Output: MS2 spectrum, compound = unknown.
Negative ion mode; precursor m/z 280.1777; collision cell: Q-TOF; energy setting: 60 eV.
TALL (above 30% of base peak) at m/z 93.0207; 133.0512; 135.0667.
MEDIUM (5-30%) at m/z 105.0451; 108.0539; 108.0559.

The [M-H]- assignment implies a neutral mass of 280.1777 + 1.0073 = 281.1850 Da.
My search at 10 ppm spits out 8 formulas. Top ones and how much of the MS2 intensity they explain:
C13H23N5O2 -0.7 ppm, 100%
C12H27NO6 +4.1 ppm, 92%
C11H28N3O3P -6.6 ppm, 93%
C12H28ClN3O2 -7.2 ppm, 46%
Fragment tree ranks C13H23N5O2 first (-0.7 ppm, RDBE 5).
Top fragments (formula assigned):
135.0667 C6H7N4-, loss of C7H15NO2
133.0512 C6H5N4-, loss of C7H17NO2
108.0559 C5H6N3-, loss of C8H16N2O2
105.0451 C6H5N2-, loss of C7H17N3O2
93.0207 C3HN4-, loss of C10H21NO2
Which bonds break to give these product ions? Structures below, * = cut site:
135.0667 *C1CC(c2ncn[nH]2)N(*)C1
133.0512 *C1CC(c2ncn[nH]2)N(*)C1
Record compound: N-ethyl-3-[(2S,4R)-4-methoxy-2-(1H-1,2,4-triazol-5-yl)pyrrolidin-1-yl]-N-methylpropanamide [C13H23N5O2] CCN(C)C(=O)CCN1CC(OC)CC1c1ncn[nH]1
